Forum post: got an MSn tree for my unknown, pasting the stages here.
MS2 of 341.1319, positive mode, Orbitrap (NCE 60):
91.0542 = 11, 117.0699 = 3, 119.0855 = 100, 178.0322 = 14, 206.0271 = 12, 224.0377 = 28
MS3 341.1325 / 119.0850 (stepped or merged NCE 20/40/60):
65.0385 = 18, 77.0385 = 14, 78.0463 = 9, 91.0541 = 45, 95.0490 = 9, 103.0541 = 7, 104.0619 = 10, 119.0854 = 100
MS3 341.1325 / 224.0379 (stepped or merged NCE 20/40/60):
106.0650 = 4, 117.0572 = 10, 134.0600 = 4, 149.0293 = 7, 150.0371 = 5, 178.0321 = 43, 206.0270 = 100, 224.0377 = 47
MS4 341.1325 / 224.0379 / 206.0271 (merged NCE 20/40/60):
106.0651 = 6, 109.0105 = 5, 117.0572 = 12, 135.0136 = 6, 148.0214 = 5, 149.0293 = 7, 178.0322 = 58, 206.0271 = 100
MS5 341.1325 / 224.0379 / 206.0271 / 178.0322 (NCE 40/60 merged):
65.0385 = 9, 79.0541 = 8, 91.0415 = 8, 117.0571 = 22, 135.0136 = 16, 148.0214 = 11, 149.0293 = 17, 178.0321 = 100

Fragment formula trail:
C19H21N2O2S+, minus C10H10N2O2S gives C9H11+
1. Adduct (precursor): [M+H]+
2. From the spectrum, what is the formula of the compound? C19H20N2O2S
3. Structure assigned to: N-[(2,5-DIMETHYLPHENYL)METHYL]-2,5-DIMETHYL-4-OXO-4H,5H-THIENO[3,2-C]PYRIDINE-3-CARBOXAMIDE
4. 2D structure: Cc1ccc(C)c(CNC(=O)c2c(C)sc3ccn(C)c(=O)c23)c1
